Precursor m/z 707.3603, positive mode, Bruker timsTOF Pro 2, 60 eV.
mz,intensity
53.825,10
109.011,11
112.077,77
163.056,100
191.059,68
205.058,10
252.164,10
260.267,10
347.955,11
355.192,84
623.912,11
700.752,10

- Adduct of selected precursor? [2M+H]+
- Elemental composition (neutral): C17H27N3O3S
- Write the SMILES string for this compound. Cc1ccccc1CC(C)N(C)C(=O)C1CCN(S(N)(=O)=O)CC1
